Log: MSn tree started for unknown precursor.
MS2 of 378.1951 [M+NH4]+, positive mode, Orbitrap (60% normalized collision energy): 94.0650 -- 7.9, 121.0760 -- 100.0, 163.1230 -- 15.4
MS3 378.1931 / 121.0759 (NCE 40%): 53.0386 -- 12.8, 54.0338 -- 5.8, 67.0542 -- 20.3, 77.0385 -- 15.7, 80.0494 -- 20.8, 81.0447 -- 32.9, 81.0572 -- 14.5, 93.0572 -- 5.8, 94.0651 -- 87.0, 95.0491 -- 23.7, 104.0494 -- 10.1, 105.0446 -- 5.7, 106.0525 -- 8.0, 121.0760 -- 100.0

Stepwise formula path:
C18H28N5O2S+, minus C11H19N3O2S gives C7H9N2+
Question: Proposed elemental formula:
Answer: C18H24N4O2S
Question: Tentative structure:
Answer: c1ccccc1C(C)(C)c1nnc(NC(=O)N2CCCC(CO)C2)s1
